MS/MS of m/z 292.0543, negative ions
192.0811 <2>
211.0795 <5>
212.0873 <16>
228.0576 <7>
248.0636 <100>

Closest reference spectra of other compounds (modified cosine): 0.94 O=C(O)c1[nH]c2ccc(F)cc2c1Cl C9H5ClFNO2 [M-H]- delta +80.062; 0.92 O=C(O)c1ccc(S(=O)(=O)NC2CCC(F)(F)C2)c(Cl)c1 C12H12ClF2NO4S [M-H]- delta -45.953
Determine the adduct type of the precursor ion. [M-H]-
Exact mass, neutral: 293.0619
Which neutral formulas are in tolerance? C15H13ClFNO2 (-1.1 ppm), C10H14Cl2FN5 (+1.9 ppm), C11H11F4N3S (+2.0 ppm), C10H10F3N3O4 (-2.6 ppm); 23 CHNOPSFCl formulas within 5 ppm
What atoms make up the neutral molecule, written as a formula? C15H13ClFNO2
Which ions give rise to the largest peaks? 248.0636 C14H12ClFN-; 228.0576 C14H11ClN-; 212.0873 C14H11FN-
Which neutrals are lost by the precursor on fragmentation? CO2 (carbon dioxide) to 248.0636
Suggested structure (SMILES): c1(C)ccc(Nc2c(F)cccc2Cl)c(CC(=O)O)c1
Which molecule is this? Lumiracoxib
Instrument: Orbitrap ID-X, MSn scans merged into one pseudo-MS2
CE: stepped or merged NCE 15/20/40/60
